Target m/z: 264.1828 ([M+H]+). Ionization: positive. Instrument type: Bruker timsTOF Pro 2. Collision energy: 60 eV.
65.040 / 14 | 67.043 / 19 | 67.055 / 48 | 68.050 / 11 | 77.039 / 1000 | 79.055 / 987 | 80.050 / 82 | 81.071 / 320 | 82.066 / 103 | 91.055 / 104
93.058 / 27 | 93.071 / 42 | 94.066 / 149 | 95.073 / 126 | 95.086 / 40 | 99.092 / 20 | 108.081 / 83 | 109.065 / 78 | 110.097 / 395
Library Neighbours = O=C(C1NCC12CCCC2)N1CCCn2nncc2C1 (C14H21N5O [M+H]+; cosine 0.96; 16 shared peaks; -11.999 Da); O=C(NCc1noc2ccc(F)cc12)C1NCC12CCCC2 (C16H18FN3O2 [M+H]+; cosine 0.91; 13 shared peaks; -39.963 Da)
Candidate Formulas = C10H22FN5O2 (-0.9 ppm), C13H21N5O (+3.5 ppm), C12H26ClN3O (-3.5 ppm), C12H25NO5 (+8.6 ppm); 7 CHNOPSFCl formulas within 10 ppm
Formula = C13H21N5O
Fragments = 110.097 C7H12N+, 94.066 C6H8N+, 81.071 C6H9+, 79.055 C6H7+, 77.039 C6H5+
Smiles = CCn1cc(CNC(=O)C2NCC23CCCC3)nn1
Name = N-[(1-ethyl-1H-1,2,3-triazol-4-yl)methyl]-2-azaspiro[3.4]octane-1-carboxamide
